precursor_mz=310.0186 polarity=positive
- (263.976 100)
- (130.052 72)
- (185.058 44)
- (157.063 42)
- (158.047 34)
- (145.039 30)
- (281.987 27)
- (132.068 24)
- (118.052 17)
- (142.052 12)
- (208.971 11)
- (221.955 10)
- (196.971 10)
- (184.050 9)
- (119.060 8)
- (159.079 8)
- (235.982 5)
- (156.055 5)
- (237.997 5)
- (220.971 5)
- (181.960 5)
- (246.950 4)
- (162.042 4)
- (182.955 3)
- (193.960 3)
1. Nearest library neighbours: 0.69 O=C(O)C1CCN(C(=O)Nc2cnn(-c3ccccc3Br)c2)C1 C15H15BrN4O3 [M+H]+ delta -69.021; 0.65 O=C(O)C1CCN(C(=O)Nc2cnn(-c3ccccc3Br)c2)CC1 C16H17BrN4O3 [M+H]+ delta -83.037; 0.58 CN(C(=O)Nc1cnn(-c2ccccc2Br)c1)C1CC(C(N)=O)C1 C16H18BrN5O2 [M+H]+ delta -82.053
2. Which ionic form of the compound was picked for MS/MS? [M+H]+
3. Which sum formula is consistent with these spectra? C12H12BrN3O2
4. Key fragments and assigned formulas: 281.987 C10H9BrN3O2+; 263.976 C10H7BrN3O+; 185.058 C10H7N3O+; 157.063 C9H7N3+; 142.052 C9H6N2+
5. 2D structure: CCOC(=O)c1cnn(-c2cccc(Br)c2)c1N
6. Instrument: Orbitrap ID-X
7. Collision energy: NCE 60%
